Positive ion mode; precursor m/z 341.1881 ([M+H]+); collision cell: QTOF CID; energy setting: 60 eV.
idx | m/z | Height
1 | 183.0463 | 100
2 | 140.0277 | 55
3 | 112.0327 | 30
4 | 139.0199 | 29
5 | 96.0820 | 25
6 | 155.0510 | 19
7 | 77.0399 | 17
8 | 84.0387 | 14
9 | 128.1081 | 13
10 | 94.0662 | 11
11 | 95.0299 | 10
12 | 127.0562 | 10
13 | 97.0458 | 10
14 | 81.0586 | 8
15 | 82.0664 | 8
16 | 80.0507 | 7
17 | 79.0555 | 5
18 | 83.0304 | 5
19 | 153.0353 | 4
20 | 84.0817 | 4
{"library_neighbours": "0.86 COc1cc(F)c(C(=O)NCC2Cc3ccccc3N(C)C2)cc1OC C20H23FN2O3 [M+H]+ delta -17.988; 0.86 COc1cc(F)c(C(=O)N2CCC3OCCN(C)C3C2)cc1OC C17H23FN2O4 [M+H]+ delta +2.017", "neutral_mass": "340.1798", "formula": "C17H25FN2O4", "fragments": "183.0463 C9H8FO3+; 140.0277 C7H5FO2+; 112.0327 C6H5FO+", "smiles": "COc1cc(F)c(C(=O)N(C)CC2CC(OC)CN2C)cc1OC"}
